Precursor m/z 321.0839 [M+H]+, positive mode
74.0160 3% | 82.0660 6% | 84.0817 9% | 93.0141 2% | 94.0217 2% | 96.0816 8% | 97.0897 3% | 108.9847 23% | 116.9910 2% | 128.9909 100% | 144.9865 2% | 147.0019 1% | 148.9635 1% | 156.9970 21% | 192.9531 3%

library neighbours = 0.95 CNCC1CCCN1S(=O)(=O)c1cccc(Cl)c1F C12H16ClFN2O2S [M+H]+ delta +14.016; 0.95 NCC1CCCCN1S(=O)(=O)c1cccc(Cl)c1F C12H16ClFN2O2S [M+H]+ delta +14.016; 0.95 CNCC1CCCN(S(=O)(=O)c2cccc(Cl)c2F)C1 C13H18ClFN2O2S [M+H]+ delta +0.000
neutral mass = 320.0762
candidate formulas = C13H18ClFN2O2S (+1.5 ppm), C9H17FO11 (+3.5 ppm), C10H16ClF3N2O4 (+4.9 ppm), C10H13F5N2O4 (-9.1 ppm); 81 CHNOPSFCl formulas within 10 ppm
formula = C13H18ClFN2O2S
precursor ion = C13H19ClFN2O2S+
diagnostic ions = 84.0817 = tetrahydropyridinium (piperidine type)
rdbe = 5
smiles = CNCC1CCN(S(=O)(=O)c2cc(F)ccc2Cl)CC1
instrument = Bruker timsTOF Pro 2
collision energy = 60 eV
ccs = 166.1
